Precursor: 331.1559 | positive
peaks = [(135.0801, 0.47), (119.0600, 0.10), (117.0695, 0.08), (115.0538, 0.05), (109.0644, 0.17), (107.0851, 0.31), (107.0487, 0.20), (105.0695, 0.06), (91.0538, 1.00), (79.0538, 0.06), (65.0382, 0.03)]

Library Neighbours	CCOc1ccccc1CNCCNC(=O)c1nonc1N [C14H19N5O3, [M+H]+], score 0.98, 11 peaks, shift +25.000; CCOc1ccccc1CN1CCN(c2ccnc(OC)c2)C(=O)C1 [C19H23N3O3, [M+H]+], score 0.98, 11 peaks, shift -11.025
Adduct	[M+H]+
Candidate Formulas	C9H23FN6O4S (+0.2 ppm), C10H27N4O4PS (-1.3 ppm), C9H21ClF2N8O (-2.6 ppm), C18H23N2O2P (-3.3 ppm), C19H23ClN2O (-3.8 ppm); 28 CHNOPSFCl formulas within 5 ppm
Formula	C19H23ClN2O
Precursor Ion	C19H24ClN2O+
Fragments	135.0801 C9H11O+, 109.0644 C7H9O+, 107.0851 C8H11+, 107.0487 C7H7O+, 91.0538 C7H7+
Diagnostic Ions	91.0538 = benzyl/tropylium
Smiles	CCOc1ccccc1CN1CCN(c2ccc(Cl)cc2)CC1
Instrument	Orbitrap ID-X
Collision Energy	NCE 60%
